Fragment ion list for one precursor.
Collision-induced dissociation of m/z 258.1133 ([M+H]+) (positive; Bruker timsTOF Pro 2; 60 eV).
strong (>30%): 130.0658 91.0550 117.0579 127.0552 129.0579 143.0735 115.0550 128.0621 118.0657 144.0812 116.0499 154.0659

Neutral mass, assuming [M+H]+: 258.1133 - 1.0073 = 257.1060 Da.
Elemental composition C15H15NO3 (+3.2 ppm, RDBE 9), picked from 20 formulas within 10 ppm.
Fragment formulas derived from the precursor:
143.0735 C10H9N+, loss of C5H7O3
130.0658 C9H8N+, loss of C6H8O3
129.0579 C9H7N+, loss of C6H9O3
127.0552 C10H7+, loss of C5H9NO3
117.0579 C8H7N+, loss of C7H9O3
115.0550 C9H7+, loss of C6H9NO3
91.0550 C7H7+, loss of C8H9NO3
Substructures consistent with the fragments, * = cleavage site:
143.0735 *N1CC2(CC2)c2ccccc21
127.0552 *CC1(c2ccccc2*)CC1
115.0550 *c1ccccc1C1(*)CC1
Confirmed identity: 1-({1',2'-dihydrospiro[cyclopropane-1,3'-indol]-1'-yl}carbonyl)cyclopropane-1-carboxylic acid, C15H15NO3, O=C(O)C1(C(=O)N2CC3(CC3)c3ccccc32)CC1
